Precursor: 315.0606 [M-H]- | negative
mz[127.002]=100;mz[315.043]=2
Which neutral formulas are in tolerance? C9H21N2O4PS2 (-0.5 ppm), C16H13FN2O2S (-1.0 ppm), C8H17FN4O4S2 (+1.1 ppm), C16H10F6 (-2.5 ppm), C10H13ClN6O4 (-2.5 ppm); 40 CHNOPSFCl formulas within 5 ppm. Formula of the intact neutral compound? C16H13FN2O2S. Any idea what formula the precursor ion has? C16H12FN2O2S-. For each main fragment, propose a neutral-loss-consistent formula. 127.002 C6H4FS-. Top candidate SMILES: O=c1[nH]c2ccccc2c(=O)n1CCSc1ccc(F)cc1. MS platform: Orbitrap ID-X. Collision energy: NCE 30.
